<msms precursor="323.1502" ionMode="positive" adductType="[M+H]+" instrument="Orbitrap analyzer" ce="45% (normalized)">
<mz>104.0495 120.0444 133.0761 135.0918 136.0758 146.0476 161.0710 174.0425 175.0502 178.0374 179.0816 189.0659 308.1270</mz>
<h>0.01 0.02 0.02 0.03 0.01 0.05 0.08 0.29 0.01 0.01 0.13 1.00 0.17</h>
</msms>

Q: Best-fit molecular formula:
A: C18H18N4O2
Q: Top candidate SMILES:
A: COc1c2ccc(C(=O)N3CCCc4cnccc43)cc2nn1C
